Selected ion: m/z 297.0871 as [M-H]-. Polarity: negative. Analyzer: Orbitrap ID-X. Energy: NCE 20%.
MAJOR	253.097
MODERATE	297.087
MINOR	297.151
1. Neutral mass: 298.0954
2. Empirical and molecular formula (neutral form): C16H14N2O4
3. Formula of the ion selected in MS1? C16H13N2O4-
4. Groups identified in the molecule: carboxylic acid; benzene ring; pyridine
5. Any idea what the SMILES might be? c1(C(=O)O)cc2c(=O)c3cc(C(C)C)ccc3oc2nc1N
6. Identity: amlexanox
